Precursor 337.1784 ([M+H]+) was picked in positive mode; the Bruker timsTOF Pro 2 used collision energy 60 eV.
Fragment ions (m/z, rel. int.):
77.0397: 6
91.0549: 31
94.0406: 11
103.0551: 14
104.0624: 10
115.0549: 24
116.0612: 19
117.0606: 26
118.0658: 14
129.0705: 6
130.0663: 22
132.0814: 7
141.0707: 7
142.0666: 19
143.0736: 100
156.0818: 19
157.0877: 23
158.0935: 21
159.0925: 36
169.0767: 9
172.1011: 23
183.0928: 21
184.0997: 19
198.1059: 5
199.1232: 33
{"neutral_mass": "336.1699", "precursor_ion": "C18H21N6O+", "fragments": "199.1232 C13H15N2+, 159.0925 C10H11N2+, 91.0549 C7H7+", "diagnostic_ions": "91.0549 = benzyl/tropylium", "formula": "C18H20N6O", "rdbe": "12", "groups": "amide, aniline nitrogen, benzene ring, pyrazole", "smiles": "Cc1cc(C)n(-c2ccc(C(C)NC(=O)c3nccnc3N)cc2)n1"}
